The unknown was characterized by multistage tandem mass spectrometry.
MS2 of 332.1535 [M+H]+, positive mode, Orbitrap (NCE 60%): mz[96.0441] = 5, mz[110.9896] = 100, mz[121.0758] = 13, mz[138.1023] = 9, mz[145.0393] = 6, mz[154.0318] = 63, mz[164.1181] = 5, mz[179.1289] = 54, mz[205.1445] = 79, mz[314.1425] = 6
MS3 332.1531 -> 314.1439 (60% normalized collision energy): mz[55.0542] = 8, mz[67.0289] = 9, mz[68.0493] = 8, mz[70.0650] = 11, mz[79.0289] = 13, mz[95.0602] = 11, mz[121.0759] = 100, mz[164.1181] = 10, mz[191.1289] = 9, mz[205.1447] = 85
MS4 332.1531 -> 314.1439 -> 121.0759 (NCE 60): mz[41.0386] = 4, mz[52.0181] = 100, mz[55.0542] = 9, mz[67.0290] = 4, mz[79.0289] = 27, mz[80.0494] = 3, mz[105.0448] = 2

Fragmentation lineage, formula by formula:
C16H22N5OS+ -(H2O)-> C16H20N5S+ -(C9H11N3S)-> C7H9N2+
Identify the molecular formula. C16H21N5OS. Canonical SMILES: Cc1nc(NCCNC(=O)c2cccs2)cc(N2CCCC2)n1.
